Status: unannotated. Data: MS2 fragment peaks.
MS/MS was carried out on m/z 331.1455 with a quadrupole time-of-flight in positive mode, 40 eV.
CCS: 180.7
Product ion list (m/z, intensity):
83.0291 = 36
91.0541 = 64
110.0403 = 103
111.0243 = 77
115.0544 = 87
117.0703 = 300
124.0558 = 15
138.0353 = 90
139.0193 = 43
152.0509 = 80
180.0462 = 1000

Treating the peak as [M+H]+ leaves a neutral of 331.1455 - 1.0073 = 330.1382 Da.
Mass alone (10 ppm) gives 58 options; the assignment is C18H19FN2O3, error +0.8 ppm, RDBE 10.
Explaining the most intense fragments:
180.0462 C9H7FNO2+, loss of C9H13NO
152.0509 C8H7FNO+, loss of C10H13NO2
138.0353 C7H5FNO+, loss of C11H15NO2
117.0703 C9H9+, loss of C9H11FN2O3
115.0544 C9H7+, loss of C9H13FN2O3
110.0403 C6H5FN+, loss of C12H15NO3
91.0541 C7H7+, loss of C11H13FN2O3; benzyl/tropylium
Substructures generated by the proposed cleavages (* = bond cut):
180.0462 *C(=O)c1cc(NC(C)=O)ccc1F
152.0509 *c1cc(NC(C)=O)ccc1F
117.0703 *CC(*)Cc1ccccc1
115.0544 *CC(*)Cc1ccccc1
The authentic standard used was 5-acetamido-2-fluoro-N-(2-hydroxy-3-phenylpropyl)benzamide, C18H19FN2O3, SMILES CC(=O)Nc1ccc(F)c(C(=O)NCC(O)Cc2ccccc2)c1.
